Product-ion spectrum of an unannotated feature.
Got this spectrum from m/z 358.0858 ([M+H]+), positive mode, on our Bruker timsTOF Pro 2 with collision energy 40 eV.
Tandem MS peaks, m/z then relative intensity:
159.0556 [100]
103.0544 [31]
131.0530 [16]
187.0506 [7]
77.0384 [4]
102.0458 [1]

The [M+H]+ assignment implies a neutral mass of 358.0858 - 1.0073 = 357.0785 Da.
Mass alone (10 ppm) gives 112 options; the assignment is C17H15N3O4S, error +0.6 ppm, RDBE 12.
Product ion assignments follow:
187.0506 C10H7N2O2+, loss of C7H9NO2S
159.0556 C9H7N2O+, loss of C8H9NO3S
77.0384 C6H5+, loss of C11H11N3O4S; phenyl
Bond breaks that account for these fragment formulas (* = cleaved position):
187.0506 *C(=O)Cc1n[nH]c(=O)c2ccccc12
159.0556 *Cc1n[nH]c(=O)c2ccccc12
77.0384 *c1ccc(*)cc1
Hit: N-(4-methanesulfonylphenyl)-2-(4-oxo-3,4-dihydrophthalazin-1-yl)acetamide, C17H15N3O4S, CS(=O)(=O)c1ccc(NC(=O)Cc2n[nH]c(=O)c3ccccc23)cc1
